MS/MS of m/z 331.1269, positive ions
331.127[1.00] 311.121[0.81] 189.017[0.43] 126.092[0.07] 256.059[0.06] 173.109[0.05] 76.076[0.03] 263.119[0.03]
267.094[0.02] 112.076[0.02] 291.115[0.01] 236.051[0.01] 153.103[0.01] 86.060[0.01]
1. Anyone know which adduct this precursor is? [M+H]+
2. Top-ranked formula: C15H17F3N2O3
3. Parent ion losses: FH (hydrogen fluoride) to 311.121
4. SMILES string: CN1CCOC2CN(C(=O)c3ccc(F)cc3OC(F)F)CC21
5. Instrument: Bruker timsTOF Pro 2
6. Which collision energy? 20 eV
7. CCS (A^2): 172.4
